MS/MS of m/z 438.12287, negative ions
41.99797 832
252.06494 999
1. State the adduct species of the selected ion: [M+Cl]-
2. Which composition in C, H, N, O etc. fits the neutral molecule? C23H21N3O4
3. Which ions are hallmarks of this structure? 41.99797 = cyanate
4. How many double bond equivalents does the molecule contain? 15
5. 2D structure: O=C(NC(Cc1ccccc1)C(=O)Nc1ccc2c(c1)OCCO2)c1cccnc1
6. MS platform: Orbitrap ID-X
7. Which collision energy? NCE 60%
